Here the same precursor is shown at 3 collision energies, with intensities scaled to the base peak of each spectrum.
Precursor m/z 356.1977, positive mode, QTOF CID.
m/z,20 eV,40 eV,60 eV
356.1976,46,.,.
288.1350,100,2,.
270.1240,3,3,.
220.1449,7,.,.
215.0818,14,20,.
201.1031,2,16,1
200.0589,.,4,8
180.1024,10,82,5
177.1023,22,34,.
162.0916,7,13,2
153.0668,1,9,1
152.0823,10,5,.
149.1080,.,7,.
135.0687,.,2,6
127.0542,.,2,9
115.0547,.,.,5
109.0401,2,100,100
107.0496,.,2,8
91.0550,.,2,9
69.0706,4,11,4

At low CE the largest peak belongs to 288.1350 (C15H18N3O3+); by high CE, 109.0401 (C5H5N2O+) is largest.
Adduct	[M+H]+
Fragments	288.1350 C15H18N3O3+, 215.0818 C12H11N2O2+, 201.1031 C12H13N2O+, 180.1024 C10H14NO2+, 177.1023 C10H13N2O+, 162.0916 C10H12NO+, 109.0401 C5H5N2O+, 69.0706 C5H9+
Formula	C20H25N3O3
Smiles	Cc1cc(C(=O)N2CCOC(c3cccc(O)c3)C2)nn1C(C)C1CC1
